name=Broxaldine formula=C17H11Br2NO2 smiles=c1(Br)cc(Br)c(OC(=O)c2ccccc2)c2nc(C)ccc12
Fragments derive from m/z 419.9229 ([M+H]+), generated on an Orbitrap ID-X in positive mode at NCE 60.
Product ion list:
dominant: 105.033 [C7H5O+], 95.049 [C6H7O+]
intermediate: 77.038 [C6H5+]
minor: 51.023, 53.038
